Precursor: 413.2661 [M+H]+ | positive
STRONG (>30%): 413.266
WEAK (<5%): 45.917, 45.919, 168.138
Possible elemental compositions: C22H32N6O2 (+0.4 ppm), C14H36N8O4S (+1.9 ppm), C20H42FO3PS (+2.9 ppm); 26 CHNOPSFCl formulas within 5 ppm
From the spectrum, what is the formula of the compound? C22H32N6O2
Which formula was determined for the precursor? C22H33N6O2+
What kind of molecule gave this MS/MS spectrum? Organoheterocyclic compounds > Piperidines
Resolved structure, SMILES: CC(C)N1CCC(CC(=O)N2CCc3c(c(-c4nc(C5CC5)no4)nn3C)C2)CC1
Instrument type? Orbitrap ID-X
Which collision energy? NCE 20%
